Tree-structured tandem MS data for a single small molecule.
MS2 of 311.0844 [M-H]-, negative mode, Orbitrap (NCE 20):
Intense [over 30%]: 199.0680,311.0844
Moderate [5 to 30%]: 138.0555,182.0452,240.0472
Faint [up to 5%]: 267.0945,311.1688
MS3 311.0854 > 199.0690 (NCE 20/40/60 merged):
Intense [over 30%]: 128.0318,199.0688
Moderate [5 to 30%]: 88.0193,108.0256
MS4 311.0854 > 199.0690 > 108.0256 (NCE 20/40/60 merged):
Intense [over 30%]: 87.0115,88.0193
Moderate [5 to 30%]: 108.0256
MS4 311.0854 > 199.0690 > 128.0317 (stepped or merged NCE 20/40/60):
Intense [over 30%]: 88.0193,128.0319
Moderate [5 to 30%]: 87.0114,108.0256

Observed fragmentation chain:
C14H13F2N2O4- -(C5H4O3)-> C9H9F2N2O- -(C3H6FNO)-> C6H3FN-
C14H13F2N2O4- -(C5H4O3)-> C9H9F2N2O- -(C3H5NO)-> C6H4F2N-
formula	C14H14F2N2O4
smiles	CN(CC(=O)Nc1cc(F)cc(F)c1)C(=O)C1CC1C(=O)O
